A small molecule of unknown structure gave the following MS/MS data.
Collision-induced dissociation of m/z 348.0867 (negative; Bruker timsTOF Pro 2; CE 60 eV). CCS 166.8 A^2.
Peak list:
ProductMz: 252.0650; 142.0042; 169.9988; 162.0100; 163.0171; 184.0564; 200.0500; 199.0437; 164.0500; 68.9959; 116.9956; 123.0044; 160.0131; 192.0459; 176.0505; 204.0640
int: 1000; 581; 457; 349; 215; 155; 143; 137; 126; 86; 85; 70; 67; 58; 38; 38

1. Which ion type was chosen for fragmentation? [M-H]-
2. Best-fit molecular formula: C15H15F4NO4
3. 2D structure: COCC1(C(=O)O)CCCN1C(=O)c1ccc(F)cc1C(F)(F)F
